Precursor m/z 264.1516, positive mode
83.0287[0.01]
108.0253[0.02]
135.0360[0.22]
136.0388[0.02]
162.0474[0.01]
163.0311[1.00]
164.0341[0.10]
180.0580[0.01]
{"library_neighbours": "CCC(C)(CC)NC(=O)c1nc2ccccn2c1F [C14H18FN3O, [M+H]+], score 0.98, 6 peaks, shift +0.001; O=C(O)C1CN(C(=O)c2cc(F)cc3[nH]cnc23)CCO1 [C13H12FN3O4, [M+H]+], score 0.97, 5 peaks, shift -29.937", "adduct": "[M+H]+", "neutral_mass": "263.1434", "formula": "C14H18FN3O", "smiles": "CC(NC(=O)c1nc2ccccn2c1F)C(C)(C)C", "instrument": "Bruker timsTOF Pro 2", "collision_energy": "40 eV", "ccs": "162.9"}
